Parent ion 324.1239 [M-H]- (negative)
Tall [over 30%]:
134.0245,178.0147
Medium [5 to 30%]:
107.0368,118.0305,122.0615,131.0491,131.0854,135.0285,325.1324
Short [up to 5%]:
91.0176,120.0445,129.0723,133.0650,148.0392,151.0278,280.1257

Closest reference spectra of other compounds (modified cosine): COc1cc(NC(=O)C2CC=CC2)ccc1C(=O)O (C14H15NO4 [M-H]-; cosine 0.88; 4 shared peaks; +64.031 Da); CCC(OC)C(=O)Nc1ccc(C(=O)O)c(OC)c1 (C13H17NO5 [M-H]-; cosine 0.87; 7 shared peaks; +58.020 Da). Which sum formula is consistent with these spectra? C19H19NO4. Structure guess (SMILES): COc1cc(NC(=O)C2(c3cccc(C)c3)CC2)ccc1C(=O)O. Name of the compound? 2-methoxy-4-[1-(3-methylphenyl)cyclopropaneamido]benzoic acid. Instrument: Bruker timsTOF Pro 2. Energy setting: 40 eV. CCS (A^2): 202.4.
